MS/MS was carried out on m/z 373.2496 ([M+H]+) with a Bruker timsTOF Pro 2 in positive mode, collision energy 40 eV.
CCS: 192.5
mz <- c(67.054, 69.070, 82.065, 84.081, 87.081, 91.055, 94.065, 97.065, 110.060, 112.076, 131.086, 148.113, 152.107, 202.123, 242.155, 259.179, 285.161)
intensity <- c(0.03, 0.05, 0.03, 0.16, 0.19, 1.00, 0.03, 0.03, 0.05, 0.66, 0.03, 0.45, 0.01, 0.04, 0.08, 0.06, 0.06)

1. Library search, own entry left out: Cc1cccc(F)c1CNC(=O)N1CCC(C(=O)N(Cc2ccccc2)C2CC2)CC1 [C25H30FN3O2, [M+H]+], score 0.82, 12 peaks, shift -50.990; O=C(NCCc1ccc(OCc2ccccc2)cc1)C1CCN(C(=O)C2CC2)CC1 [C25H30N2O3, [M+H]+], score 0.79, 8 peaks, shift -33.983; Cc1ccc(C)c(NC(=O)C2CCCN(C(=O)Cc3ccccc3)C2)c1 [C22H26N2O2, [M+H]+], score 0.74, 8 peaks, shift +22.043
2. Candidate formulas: C14H34ClFN6O2 (+2.0 ppm), C22H32N2O3 (+2.8 ppm), C16H34F2N2O5 (-3.4 ppm), C17H33ClN6O (+5.1 ppm); 29 CHNOPSFCl formulas within 10 ppm
3. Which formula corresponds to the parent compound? C22H32N2O3
4. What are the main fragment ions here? 148.113 C10H14N+, 112.076 C6H10NO+, 91.055 C7H7+, 87.081 C5H11O+, 84.081 C5H10N+
5. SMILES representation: CC(C)C(C)(O)C(=O)N1CCC(C(=O)N(Cc2ccccc2)C2CC2)CC1
6. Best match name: N-benzyl-N-cyclopropyl-1-(2-hydroxy-2,3-dimethylbutanoyl)piperidine-4-carboxamide
